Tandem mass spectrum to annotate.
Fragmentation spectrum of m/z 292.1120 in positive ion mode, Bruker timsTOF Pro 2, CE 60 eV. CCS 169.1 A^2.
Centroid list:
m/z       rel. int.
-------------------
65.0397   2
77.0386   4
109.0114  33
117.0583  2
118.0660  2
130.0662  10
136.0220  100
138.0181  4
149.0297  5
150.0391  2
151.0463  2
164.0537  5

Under [M+H]+, neutral M equals 292.1120 - 1.0073 = 291.1047 Da.
Neutral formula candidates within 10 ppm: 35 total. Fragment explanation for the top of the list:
C11H18FN3O3S -1.9 ppm, 92%
C14H17N3O2S +2.0 ppm, 97%
C12H22NO3PS -3.7 ppm, 92%
C9H18ClN7S +4.9 ppm, 92%
C11H15F2N3O4 +5.7 ppm, 89%
Fragments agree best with C14H17N3O2S, which has 8 rings plus double bonds and a +2.0 ppm error.
Fragment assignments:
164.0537 C9H10NS+, loss of C5H8N2O2
149.0297 C8H7NS+, loss of C6H11N2O2
136.0220 C7H6NS+, loss of C7H12N2O2
130.0662 C9H8N+, loss of C5H10N2O2S
109.0114 C6H5S+, loss of C8H13N3O2
77.0386 C6H5+, loss of C8H13N3O2S; phenyl
Pieces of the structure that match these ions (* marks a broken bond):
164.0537 *CN1CCSc2ccccc21
149.0297 *N1CCSc2ccccc21
109.0114 *Sc1ccccc1*
77.0386 *c1ccccc1*
Answer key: 4-[2-(3,4-dihydro-2H-1,4-benzothiazin-4-yl)acetyl]piperazin-2-one (C14H17N3O2S); SMILES c1cccc2c1SCCN2CC(=O)N1CCNC(=O)C1
